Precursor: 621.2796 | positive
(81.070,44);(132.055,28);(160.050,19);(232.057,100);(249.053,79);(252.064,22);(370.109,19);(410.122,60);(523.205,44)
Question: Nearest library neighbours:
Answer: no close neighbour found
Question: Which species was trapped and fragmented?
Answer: [M+H]+
Question: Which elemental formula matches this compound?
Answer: C33H35F3N6O3
Question: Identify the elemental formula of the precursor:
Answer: C33H36F3N6O3+
Question: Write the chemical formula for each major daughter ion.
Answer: 523.205 C30H25F2N6O+, 410.122 C21H15F3N5O+, 81.070 C6H9+
Question: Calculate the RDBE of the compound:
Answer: 18
Question: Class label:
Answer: Benzimidazoles
Question: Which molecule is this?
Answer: IRAK inhibitor 4
Question: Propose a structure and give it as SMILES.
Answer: CC(C)CCNC(=O)c1ccc2c(c1)nc(Nc1n[nH]c3ccc(-c4ccccc4OC(F)(F)F)cc13)n2C1CCC(O)CC1
Question: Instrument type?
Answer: Orbitrap ID-X
Question: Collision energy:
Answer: NCE 60%
